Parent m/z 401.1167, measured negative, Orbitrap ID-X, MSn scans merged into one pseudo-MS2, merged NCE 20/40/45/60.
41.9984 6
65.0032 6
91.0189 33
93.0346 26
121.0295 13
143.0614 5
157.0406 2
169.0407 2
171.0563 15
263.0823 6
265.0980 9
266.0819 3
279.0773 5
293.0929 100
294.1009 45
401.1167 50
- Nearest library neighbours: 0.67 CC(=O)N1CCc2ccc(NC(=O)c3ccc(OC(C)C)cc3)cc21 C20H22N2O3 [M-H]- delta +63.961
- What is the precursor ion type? [M-H]-
- Molecular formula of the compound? C20H22N2O5S
- Elemental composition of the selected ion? C20H21N2O5S-
- Formula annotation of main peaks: 294.1009 C17H14N2O3-; 293.0929 C17H13N2O3-; 265.0980 C16H13N2O2-; 171.0563 C10H7N2O-; 121.0295 C7H5O2-; 93.0346 C6H5O-; 91.0189 C6H3O-; 41.9984 CNO-
- Telltale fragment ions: 41.9984 = cyanate
- Annotated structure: CCCS(=O)(=O)N1CCCc2ccc(NC(=O)c3ccc4c(c3)OCO4)cc21
- Title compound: N-[1-(propane-1-sulfonyl)-1,2,3,4-tetrahydroquinolin-7-yl]-2H-1,3-benzodioxole-5-carboxamide
